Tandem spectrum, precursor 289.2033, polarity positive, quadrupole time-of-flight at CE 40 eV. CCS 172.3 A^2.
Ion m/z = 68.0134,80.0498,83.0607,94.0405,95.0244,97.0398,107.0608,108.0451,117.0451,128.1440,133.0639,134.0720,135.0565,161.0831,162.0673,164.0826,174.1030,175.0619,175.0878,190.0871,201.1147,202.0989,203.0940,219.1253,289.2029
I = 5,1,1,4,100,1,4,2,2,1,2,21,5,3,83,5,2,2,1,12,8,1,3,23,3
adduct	[M+H]+
neutral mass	288.1950
precursor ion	C16H25N4O+
fragments	219.1253 C11H15N4O+, 201.1147 C11H13N4+, 190.0871 C9H10N4O+, 162.0673 C8H8N3O+, 134.0720 C7H8N3+
formula	C16H24N4O
rdbe	7
groups	amide, pyrimidine
smiles	CC(C)C(C)N(C(=O)c1cnc(C2CC2)nc1N)C1CC1
